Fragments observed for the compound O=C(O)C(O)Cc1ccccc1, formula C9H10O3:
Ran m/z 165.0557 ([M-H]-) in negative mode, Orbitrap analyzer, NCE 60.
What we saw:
44.9977[39] CHO2-;72.9926[95] C2HO3-;101.0392[100] C8H5-;117.0341[65];119.0496[48] C8H7O-
